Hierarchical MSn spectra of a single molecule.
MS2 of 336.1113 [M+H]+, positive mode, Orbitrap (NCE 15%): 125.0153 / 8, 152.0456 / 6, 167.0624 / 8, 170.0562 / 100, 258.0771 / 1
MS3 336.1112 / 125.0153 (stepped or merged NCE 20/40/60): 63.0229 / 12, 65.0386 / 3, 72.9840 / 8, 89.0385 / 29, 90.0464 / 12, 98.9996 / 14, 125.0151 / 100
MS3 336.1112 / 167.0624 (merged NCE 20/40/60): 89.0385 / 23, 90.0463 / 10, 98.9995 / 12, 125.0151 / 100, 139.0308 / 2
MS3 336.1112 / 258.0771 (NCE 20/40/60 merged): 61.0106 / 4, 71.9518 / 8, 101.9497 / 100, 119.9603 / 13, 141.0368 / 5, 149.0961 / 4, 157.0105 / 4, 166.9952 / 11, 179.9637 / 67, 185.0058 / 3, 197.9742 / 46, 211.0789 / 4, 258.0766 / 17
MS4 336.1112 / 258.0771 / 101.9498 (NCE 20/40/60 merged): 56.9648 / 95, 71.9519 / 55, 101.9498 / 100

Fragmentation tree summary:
C16H19ClN3O3+, minus C9H13N3O3 gives C7H6Cl+
C16H19ClN3O3+, minus C6H7N3O3 gives C10H12Cl+
Formula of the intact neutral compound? C16H18ClN3O3. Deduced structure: c1cccc(CC(C)(C)NC(=O)Cn2ccc(C(=O)O)n2)c1Cl.
